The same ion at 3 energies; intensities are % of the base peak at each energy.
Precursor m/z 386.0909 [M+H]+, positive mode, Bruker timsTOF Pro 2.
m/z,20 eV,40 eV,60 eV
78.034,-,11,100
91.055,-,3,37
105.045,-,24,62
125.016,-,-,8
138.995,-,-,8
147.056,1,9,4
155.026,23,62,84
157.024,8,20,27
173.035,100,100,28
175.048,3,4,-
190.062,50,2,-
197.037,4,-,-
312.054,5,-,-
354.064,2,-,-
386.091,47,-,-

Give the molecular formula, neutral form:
C19H16ClN3O4
Which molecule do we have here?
methyl 3-(4-chlorophenyl)-3-({4-oxo-4H-pyrido[1,2-a]pyrimidin-3-yl}formamido)propanoate
Resolved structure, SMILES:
COC(=O)CC(NC(=O)c1cnc2ccccn2c1=O)c1ccc(Cl)cc1
